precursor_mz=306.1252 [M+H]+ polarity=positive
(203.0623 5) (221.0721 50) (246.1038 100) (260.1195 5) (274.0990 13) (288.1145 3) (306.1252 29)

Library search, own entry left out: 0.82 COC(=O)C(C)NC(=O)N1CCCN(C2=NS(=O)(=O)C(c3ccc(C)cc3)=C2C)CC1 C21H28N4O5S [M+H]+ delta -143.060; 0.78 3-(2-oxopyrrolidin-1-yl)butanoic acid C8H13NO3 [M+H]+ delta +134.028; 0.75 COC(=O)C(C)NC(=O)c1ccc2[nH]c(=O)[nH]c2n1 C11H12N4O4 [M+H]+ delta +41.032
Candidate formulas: C16H20NO3P (-0.5 ppm), C15H16FN3O3 (+1.2 ppm), C10H17ClFN7O (+4.0 ppm); 21 CHNOPSFCl formulas within 5 ppm
What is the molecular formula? C15H16FN3O3
Main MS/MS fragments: 288.1145 C15H15FN3O2+, 274.0990 C14H13FN3O2+, 260.1195 C14H15FN3O+, 246.1038 C13H13FN3O+, 203.0623 C11H8FN2O+
Key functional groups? ester, amide, methoxy, benzene ring, pyrazole, aryl fluoride
Elucidated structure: COC(=O)C(C)NC(=O)c1cc(C)n(-c2cccc(F)c2)n1
Annotated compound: methyl (2S)-2-{[1-(3-fluorophenyl)-5-methyl-1H-pyrazol-3-yl]formamido}propanoate
MS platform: Orbitrap ID-X
Which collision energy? 15% (normalized)
